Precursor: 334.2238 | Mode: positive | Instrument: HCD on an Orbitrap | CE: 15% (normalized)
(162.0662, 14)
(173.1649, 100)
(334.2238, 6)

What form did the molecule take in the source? [M+H]+. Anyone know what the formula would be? C17H27N5O2. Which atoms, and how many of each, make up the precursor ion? C17H28N5O2+. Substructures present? alcohol, tertiary amine, urea, piperidine. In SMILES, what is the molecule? CN(CCCO)C1CCN(C(=O)Nc2ccc(C3CC3)nn2)CC1.
